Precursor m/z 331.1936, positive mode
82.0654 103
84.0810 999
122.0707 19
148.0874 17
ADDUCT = [M+H]+
CANDIDATE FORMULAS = C18H23FN4O (+2.2 ppm), C15H29F3O2S (+6.9 ppm), C9H27ClN8O3 (-9.5 ppm); 29 CHNOPSFCl formulas within 10 ppm
FORMULA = C18H23FN4O
GROUPS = amide, tertiary amine, nitrile, benzene ring, piperazine, pyrrolidine, aryl fluoride
SMILES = C1CC(C(=O)N2CCN(Cc3ccc(F)cc3C#N)CC2)N(C)C1
INSTRUMENT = Bruker timsTOF Pro 2
COLLISION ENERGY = 60 eV
CCS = 177.6
